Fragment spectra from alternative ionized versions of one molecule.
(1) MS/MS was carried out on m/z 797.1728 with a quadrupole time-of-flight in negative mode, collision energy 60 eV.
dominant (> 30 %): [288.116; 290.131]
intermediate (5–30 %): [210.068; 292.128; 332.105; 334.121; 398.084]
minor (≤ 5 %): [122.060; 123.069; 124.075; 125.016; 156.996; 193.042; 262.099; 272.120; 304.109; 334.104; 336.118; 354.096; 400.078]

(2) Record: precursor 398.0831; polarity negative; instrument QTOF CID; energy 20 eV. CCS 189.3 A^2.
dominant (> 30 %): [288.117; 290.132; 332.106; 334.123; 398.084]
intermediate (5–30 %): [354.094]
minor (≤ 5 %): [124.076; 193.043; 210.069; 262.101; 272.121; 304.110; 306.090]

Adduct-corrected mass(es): 399.0900 from 797.1728 as [2M-H]-; 399.0904 from 398.0831 as [M-H]-.
Formula	C18H22ClNO5S
Fragments	from the [2M-H]- precursor, 398.084 C18H21ClNO5S-; 290.131 C17H21ClNO-; 288.116 C17H19ClNO-; 272.120 C17H19ClN-; 210.068 C11H13ClNO-
Smiles	CC(C)(Cc1cccc(Cl)c1)C(=O)N1CC2(C1)C(C(=O)O)CCS2(=O)=O
